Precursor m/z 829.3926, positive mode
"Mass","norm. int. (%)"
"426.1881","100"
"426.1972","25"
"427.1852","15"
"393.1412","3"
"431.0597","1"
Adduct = [2M+Na]+
Formula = C23H25N5O2
Instrument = Bruker timsTOF Pro 2
Collision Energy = 40 eV
Ccs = 283.1
